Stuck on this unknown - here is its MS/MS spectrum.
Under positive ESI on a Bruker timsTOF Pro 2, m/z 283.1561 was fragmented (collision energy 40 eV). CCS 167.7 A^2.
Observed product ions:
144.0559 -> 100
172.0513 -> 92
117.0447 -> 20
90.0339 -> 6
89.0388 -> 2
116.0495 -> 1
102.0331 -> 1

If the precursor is [M+H-H2O]+, then M = 283.1561 + 17.0033 = 300.1594 Da.
Q: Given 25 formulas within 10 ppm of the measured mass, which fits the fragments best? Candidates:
C16H20N4O2 +2.5 ppm, 100%
C14H25N2O3P -3.0 ppm, 100%
C15H25ClN2O2 -3.6 ppm, 90%
C9H17FN10O +7.7 ppm, 59%
Tie-break: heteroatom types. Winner C16H20N4O2 (+2.5 ppm, RDBE 9); runner-up C14H25N2O3P needs more element kinds.
Diagnostic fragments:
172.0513 C9H6N3O+, loss of C7H13N
144.0559 C8H6N3+, loss of C8H13NO
90.0339 C6H4N+, loss of C10H15N3O
Cleavage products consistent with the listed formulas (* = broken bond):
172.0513 *C(=O)c1ccc(-c2ncn[nH]2)cc1
144.0559 *c1ccc(-c2ncn[nH]2)cc1
Correct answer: c1(-c2ncn[nH]2)ccc(C(=O)N(CC(C)(C)O)C2CC2)cc1 with formula C16H20N4O2
